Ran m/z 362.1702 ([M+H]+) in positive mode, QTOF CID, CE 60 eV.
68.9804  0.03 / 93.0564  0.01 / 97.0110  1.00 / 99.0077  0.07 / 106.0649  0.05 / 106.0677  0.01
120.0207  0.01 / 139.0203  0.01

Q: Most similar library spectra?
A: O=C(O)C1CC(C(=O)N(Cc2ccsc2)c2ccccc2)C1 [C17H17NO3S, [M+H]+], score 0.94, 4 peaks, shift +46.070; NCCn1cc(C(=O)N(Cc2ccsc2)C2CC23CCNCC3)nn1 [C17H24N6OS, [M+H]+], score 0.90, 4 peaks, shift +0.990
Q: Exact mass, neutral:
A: 361.1624
Q: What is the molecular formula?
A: C19H24FN3OS
Q: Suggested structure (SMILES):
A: CN(CC1CC(F)CN1Cc1cccs1)C(=O)CCc1ccncc1
